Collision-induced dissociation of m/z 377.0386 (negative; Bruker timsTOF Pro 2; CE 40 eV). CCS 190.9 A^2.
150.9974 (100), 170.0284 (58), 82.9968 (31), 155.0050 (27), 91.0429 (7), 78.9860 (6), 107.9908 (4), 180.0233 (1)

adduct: [M-H]-
formula: C15H14N4O4S2
fragments: 170.0284 C7H8NO2S-, 150.9974 C6H3N2OS-, 82.9968 C4H3S-
groups: sulfone, urea, benzene ring, thiophene
smiles: CS(=O)(=O)c1cccc(NC(=O)NCc2noc(-c3cccs3)n2)c1
